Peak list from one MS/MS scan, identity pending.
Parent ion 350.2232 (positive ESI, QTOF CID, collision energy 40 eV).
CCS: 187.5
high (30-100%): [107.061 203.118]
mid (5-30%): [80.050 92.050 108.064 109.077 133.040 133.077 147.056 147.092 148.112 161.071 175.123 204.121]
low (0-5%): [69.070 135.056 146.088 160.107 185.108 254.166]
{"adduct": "[M+H]+", "fragments": "203.118 C12H15N2O+, 175.123 C11H15N2+, 148.112 C10H14N+, 147.092 C9H11N2+, 147.056 C8H7N2O+, 133.040 C7H5N2O+, 109.077 C6H9N2+, 107.061 C6H7N2+", "formula": "C22H27N3O", "rdbe": "11", "groups": "amide, tertiary amine, benzene ring, pyridine", "smiles": "C(c1cccnc1NC(=O)C(C)C1CC1)N1CCc2ccccc2CC1"}
